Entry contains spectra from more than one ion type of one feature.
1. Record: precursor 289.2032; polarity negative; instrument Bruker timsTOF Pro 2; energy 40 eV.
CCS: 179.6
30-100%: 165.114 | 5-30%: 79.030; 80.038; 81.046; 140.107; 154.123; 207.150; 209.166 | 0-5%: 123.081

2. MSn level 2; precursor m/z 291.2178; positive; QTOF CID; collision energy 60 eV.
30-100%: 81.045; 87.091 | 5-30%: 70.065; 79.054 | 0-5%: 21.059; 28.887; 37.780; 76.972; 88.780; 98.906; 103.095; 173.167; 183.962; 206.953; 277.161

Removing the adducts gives 290.2105 from 289.2032 as [M-H]-, 290.2105 from 291.2178 as [M+H]+.
Question: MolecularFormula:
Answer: C16H26N4O
Question: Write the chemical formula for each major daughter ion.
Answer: from the [M+H]+ precursor, 87.091 C4H11N2+, 81.045 C4H5N2+, 79.054 C6H7+, 70.065 C4H8N+
Question: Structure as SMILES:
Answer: O=C(CCC1CCCC1)N1CCN(Cc2c[nH]cn2)CC1
